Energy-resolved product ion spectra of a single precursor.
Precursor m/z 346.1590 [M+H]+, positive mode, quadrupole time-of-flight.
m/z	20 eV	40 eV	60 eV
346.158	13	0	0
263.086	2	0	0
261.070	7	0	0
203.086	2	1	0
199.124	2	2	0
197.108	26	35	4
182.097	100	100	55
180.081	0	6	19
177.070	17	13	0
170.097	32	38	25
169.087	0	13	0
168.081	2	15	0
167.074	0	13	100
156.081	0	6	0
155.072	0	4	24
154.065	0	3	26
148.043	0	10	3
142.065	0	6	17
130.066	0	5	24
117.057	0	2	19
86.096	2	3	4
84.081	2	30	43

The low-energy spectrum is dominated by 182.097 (C13H12N+), the high-energy spectrum by 167.074 (C12H9N+).
Fragment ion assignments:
197.108 C13H13N2+, 182.097 C13H12N+, 180.081 C13H10N+, 170.097 C12H12N+, 168.081 C12H10N+, 167.074 C12H9N+, 154.065 C11H8N+, 142.065 C10H8N+
Top-ranked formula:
C18H23N3O2S
Top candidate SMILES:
O=S(=O)(N1CC=C(c2c[nH]c3ccccc23)CC1)N1CCCCC1
